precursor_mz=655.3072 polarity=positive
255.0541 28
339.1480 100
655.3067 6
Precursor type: [2M+Na]+
Which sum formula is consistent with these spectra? C18H21FN2O2
Q: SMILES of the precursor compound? Cc1cc(F)cc2c(=O)c(C(=O)N3CC(C)(C)C3(C)C)c[nH]c12
Instrument: Bruker timsTOF Pro 2
Which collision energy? stepped 20/40/60 eV
Collision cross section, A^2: 263.5
